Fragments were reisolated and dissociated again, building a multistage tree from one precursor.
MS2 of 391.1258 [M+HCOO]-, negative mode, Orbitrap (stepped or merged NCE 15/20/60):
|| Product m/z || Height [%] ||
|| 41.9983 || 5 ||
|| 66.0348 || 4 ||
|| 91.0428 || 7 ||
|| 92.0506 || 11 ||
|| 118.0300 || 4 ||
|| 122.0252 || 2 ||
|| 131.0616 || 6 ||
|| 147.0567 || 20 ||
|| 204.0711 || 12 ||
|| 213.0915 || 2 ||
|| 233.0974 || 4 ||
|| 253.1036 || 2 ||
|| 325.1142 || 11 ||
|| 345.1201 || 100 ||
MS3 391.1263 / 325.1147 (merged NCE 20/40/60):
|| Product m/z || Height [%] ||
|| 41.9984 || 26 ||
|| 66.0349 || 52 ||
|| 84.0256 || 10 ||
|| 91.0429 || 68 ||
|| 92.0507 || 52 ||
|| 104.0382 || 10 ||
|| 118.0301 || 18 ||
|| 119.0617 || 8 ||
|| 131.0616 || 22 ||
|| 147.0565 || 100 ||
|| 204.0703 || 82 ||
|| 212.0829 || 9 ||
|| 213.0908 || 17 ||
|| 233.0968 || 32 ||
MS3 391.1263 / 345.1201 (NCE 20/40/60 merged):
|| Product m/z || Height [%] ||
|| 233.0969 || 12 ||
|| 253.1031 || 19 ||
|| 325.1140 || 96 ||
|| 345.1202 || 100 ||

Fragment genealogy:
C15H21F2N4O4S-, minus CH2O2 gives C14H19F2N4O2S-
formula: C14H20F2N4O2S
smiles: CN=S(=O)(c1ccc(NC(=O)N2CCC(F)(F)C2)cc1)N(C)C
